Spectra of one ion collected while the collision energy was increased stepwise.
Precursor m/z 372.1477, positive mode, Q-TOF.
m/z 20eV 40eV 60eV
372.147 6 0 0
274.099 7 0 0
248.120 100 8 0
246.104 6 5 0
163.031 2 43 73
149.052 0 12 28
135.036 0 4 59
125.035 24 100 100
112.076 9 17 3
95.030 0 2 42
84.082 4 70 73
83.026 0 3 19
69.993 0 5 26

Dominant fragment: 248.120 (C13H15FN3O+) at low energy, 125.035 (C5H5N2O2+) at high energy.
{"adduct": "[M+H]+", "fragments": "248.120 C13H15FN3O+; 163.031 C8H4FN2O+; 149.052 C8H6FN2+; 135.036 C7H4FN2+; 125.035 C5H5N2O2+; 112.076 C6H10NO+; 95.030 C6H4F+; 84.082 C5H10N+", "formula": "C18H18FN5O3", "smiles": "Cc1cc(NC(=O)N2CCCC(c3nc(-c4ccc(F)cc4)no3)C2)no1"}
